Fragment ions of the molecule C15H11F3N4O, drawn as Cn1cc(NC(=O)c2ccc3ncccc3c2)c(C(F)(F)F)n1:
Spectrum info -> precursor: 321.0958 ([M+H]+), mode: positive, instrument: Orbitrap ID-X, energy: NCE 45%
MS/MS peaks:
strong (>30%): 128.0489
medium (5-30%): 301.0896
weak (<5%): 129.0568 148.0553 281.0832
